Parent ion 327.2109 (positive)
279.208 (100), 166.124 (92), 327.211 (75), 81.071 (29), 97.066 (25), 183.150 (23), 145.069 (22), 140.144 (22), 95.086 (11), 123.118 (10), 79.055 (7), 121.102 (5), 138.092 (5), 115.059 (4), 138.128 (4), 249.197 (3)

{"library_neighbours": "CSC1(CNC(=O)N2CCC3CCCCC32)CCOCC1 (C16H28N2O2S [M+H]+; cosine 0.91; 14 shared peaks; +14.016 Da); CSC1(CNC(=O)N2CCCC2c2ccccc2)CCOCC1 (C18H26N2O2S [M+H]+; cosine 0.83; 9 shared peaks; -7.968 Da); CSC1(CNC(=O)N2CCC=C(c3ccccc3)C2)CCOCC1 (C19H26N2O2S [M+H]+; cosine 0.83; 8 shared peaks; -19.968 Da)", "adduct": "[M+H]+", "candidate_formulas": "C12H25F3N6O (-1.7 ppm), C17H30N2O2S (+2.5 ppm), C16H32ClFO3 (+3.7 ppm), C14H29ClF2N4 (-3.9 ppm), C16H29F3O3 (-10.0 ppm); 25 CHNOPSFCl formulas within 10 ppm", "formula": "C17H30N2O2S", "fragments": "279.208 C16H27N2O2+, 166.124 C10H16NO+, 81.071 C6H9+", "neutral_losses": "CH4S (methanethiol) to 279.208", "smiles": "CSC1(CNC(=O)N2CCC3(CCCC3)CC2)CCOCC1", "instrument": "Bruker timsTOF Pro 2", "collision_energy": "stepped 20/40/60 eV", "ccs": "183.6"}
